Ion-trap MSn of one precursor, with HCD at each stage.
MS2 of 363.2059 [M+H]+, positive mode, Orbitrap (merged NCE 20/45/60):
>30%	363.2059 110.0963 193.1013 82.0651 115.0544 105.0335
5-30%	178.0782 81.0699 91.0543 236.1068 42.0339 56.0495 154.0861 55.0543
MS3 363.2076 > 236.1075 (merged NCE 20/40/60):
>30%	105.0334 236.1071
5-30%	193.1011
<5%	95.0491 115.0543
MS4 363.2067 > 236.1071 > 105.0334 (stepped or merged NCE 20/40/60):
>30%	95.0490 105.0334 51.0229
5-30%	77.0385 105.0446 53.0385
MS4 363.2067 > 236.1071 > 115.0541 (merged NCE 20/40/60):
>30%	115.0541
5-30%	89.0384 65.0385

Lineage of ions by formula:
C23H27N2O2+ -(C7H13NO)-> C16H14NO+ -(C7H7NO)-> C9H7+
1. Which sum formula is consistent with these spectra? C23H26N2O2
2. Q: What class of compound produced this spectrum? Tetrahydroisoquinolines / 1-phenyltetrahydroisoquinolines
3. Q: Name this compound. Solifenacin
4. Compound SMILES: O=C(OC1CN2CCC1CC2)N1CCc2ccccc2C1c1ccccc1
